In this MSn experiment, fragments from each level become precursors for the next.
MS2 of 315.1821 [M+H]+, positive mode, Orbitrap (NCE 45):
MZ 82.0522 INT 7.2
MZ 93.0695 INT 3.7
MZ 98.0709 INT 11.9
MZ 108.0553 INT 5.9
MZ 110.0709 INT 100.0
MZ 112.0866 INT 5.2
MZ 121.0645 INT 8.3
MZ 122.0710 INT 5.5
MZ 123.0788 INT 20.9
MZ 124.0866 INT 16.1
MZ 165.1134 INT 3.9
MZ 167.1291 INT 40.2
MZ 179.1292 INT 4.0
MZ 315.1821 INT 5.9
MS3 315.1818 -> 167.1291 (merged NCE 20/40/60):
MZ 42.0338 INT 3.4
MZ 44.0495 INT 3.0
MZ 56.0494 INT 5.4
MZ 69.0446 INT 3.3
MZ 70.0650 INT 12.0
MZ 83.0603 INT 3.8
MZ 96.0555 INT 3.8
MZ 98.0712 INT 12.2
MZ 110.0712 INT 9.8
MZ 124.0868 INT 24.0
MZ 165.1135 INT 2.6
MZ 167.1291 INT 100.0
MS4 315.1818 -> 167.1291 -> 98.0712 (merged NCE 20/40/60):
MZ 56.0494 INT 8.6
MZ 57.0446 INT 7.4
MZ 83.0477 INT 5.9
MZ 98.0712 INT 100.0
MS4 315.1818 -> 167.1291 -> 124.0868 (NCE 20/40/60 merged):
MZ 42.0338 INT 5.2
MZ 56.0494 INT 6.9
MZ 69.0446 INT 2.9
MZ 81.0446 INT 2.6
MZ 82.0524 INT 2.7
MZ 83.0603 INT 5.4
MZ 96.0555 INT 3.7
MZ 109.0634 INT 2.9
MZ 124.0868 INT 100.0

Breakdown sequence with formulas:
C17H23N4O2+ -(C9H8O2)-> C8H15N4+ -(C4H7N)-> C4H8N3+
C17H23N4O2+ -(C9H8O2)-> C8H15N4+ -(C2H5N)-> C6H10N3+
Formula	C17H22N4O2
Smiles	Cc1ccc(OCC(=O)N2CCN(c3nccn3C)CC2)cc1
